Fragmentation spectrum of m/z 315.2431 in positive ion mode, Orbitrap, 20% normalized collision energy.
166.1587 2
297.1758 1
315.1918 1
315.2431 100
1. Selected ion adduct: [M+H]+
2. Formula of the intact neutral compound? C20H30N2O
3. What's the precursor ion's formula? C20H31N2O+
4. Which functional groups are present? amide; tertiary amine; benzene ring; piperidine
5. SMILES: c1ccccc1CCC(=O)NCC1CCN(C2CCCC2)CC1
